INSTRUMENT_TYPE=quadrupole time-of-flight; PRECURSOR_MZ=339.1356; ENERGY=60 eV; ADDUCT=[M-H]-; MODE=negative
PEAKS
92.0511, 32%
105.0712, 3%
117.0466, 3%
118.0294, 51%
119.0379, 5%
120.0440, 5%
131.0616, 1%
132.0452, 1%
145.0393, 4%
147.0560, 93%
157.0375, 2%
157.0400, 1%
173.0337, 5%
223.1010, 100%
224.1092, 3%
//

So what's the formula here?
C19H20N2O4
Q: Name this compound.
methyl 2-{[4-(2,6-dimethylbenzamido)phenyl]formamido}acetate
Structure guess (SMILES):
c1ccc(C)c(C(=O)Nc2ccc(C(=O)NCC(=O)OC)cc2)c1C
